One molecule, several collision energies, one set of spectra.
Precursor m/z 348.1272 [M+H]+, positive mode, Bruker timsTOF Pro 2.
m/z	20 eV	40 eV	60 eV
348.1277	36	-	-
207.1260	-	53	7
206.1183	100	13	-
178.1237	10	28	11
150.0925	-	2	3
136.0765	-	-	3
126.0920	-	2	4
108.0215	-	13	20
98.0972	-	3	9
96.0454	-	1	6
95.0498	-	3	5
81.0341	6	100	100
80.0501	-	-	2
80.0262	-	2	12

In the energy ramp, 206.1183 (C12H16NO2+) starts as the base peak and 81.0341 (C5H5O+) ends as it.
Fragment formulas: 207.1260 C12H17NO2+; 206.1183 C12H16NO2+; 178.1237 C11H16NO+; 108.0215 C6H4O2+; 81.0341 C5H5O+; 80.0262 C5H4O+. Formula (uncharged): C18H21NO4S. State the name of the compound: 1-{5-[(benzenesulfonyl)methyl]furan-2-carbonyl}azepane. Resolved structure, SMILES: O=C(c1ccc(CS(=O)(=O)c2ccccc2)o1)N1CCCCCC1.
